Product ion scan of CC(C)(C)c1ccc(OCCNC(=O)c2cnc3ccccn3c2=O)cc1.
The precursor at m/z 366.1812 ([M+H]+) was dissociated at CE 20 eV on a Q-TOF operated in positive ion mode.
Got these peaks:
strong (>30%): 366.182 [C21H24N3O3+] 216.077 [C11H10N3O2+] 173.035 [C9H5N2O2+]
medium (5-30%): 310.119 [C17H16N3O3+]
weak (<5%): 348.170 [C21H22N3O2+]
